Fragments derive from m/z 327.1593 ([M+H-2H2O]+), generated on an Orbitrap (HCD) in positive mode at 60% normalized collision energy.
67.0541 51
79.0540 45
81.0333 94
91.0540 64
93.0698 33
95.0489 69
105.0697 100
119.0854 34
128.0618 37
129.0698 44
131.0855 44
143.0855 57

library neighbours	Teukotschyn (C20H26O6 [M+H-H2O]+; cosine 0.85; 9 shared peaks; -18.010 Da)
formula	C20H26O6
groups	lactone; alcohol; furan
smiles	CC1CC(O)C2(CO)C(CO)=CCCC2C12CC(c1ccoc1)OC2=O
